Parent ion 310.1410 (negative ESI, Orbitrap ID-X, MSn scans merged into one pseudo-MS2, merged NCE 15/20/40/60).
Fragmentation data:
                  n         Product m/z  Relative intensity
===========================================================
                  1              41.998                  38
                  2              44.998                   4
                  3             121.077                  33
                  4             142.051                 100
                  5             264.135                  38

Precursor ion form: [M+HCOO]-
Formulas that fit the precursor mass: C13H19N3O3 (+0.6 ppm), C11H21F2N3S (+1.4 ppm), C10H20FN3O4 (-3.7 ppm), C7H20N7O2P (+4.5 ppm); 5 CHNOPSFCl formulas within 5 ppm
Formula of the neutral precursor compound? C13H19N3O3
What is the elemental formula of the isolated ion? C14H20N3O5-
Interpreted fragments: 264.135 C13H18N3O3-, 142.051 C6H8NO3-, 121.077 C7H9N2-, 41.998 CNO-
Which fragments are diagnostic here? 41.998 = cyanate
What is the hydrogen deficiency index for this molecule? 6
Report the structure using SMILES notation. Cc1ccc(NC(=O)NC2(CO)CCOC2)c(C)n1
